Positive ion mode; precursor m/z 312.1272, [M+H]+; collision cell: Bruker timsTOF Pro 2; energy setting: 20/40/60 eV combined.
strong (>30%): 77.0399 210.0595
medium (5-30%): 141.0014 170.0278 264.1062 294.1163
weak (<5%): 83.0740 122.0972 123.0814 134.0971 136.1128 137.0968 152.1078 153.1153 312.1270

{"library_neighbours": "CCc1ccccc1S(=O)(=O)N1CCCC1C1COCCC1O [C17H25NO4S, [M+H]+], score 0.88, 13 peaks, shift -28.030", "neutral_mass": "311.1191", "formula": "C15H21NO4S", "fragments": "294.1163 C15H20NO3S+, 264.1062 C14H18NO2S+, 210.0595 C10H12NO2S+, 141.0014 C6H5O2S+, 77.0399 C6H5+", "neutral_losses": "H2O (water) to 294.1163", "diagnostic_ions": "77.0399 = phenyl", "groups": "alcohol, sulfonamide, benzene ring, pyrrolidine", "smiles": "O=S(=O)(c1ccccc1)N1CCCC1C1COCCC1O"}
